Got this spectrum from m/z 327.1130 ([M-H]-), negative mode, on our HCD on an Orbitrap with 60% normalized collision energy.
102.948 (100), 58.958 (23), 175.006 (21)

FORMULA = C16H17ClN6
PRECURSOR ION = C16H16ClN6-
NAME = N-(3-chlorophenyl)-1-methyl-6-(pyrrolidin-1-yl)-1H-pyrazolo[3,4-d]pyrimidin-4-amine
SMILES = Cn1ncc2c(Nc3cccc(Cl)c3)nc(N3CCCC3)nc21
